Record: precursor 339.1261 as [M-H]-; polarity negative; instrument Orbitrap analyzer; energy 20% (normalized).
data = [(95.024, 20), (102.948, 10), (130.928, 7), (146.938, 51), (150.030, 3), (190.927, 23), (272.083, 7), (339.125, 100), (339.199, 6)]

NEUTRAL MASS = 340.1336
CANDIDATE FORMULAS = C18H17FN4O2 (-0.5 ppm), C10H21FN6O4S (+1.4 ppm), C17H24O5S (-3.1 ppm), C13H17F5N4O (+3.3 ppm), C15H18F2N4O3 (-3.9 ppm); 31 CHNOPSFCl formulas within 5 ppm
FORMULA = C18H17FN4O2
SMILES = O=C(NCC(Cc1cccc(F)c1)n1cccc1)c1ccc(=O)[nH]n1
